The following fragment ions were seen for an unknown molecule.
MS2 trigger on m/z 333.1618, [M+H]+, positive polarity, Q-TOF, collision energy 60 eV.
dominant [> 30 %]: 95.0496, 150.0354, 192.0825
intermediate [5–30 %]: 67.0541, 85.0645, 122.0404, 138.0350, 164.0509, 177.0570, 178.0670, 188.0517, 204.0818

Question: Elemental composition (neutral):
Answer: C18H21FN2O3
Question: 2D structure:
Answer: O=C(N1CCCC(c2nc3ccc(F)cc3o2)C1)C1(O)CCCC1
